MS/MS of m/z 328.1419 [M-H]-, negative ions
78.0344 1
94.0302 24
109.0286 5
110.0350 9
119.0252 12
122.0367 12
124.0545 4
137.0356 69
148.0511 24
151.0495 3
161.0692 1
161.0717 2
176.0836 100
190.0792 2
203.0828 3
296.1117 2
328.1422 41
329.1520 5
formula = C16H19N5O3
name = 2-methoxy-N-[1-(3-oxo-3,4-dihydropyrazin-2-yl)piperidin-3-yl]pyridine-3-carboxamide
smiles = COc1ncccc1C(=O)NC1CCCN(c2ncc[nH]c2=O)C1
instrument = Bruker timsTOF Pro 2
collision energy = 40 eV
ccs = 176.6
